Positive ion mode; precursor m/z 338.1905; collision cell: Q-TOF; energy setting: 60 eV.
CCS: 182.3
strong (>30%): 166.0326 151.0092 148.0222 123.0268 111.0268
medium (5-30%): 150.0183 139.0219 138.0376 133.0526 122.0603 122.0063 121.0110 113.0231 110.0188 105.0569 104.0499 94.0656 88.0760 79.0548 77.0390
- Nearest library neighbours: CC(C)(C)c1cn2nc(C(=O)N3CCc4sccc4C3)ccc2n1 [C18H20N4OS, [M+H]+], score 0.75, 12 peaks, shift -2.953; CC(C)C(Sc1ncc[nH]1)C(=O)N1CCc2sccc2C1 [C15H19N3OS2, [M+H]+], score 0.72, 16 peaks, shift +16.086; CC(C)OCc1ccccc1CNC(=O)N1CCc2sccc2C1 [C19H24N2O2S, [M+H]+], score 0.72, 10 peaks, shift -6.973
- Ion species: [M+H]+
- what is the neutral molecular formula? C17H27N3O2S
- Precursor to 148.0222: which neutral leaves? C9H22N2O2
- Suggested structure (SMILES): c1cc2c(s1)CCN(C(=O)NCC(C)(CC)N1CCOCC1)C2
